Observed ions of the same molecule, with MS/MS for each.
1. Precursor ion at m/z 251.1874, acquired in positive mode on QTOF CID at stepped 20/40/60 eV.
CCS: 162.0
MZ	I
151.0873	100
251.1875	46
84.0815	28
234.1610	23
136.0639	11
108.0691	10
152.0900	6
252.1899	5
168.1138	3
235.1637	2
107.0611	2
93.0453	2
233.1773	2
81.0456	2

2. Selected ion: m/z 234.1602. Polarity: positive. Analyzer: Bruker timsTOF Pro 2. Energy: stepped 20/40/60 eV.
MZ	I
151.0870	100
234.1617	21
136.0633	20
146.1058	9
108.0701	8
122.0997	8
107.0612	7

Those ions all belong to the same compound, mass 250.1801 from 251.1874 as [M+H]+, 250.1795 from 234.1602 as [M+H-NH3]+.
FORMULA: C13H22N4O
FRAGMENTS: from the [M+H-NH3]+ precursor, 151.0870 C8H11N2O+; 136.0633 C7H8N2O+; 108.0701 C6H8N2+; 107.0612 C6H7N2+
SMILES: CC(C)c1cc(C(=O)N2CCCC(N)C2)nn1C
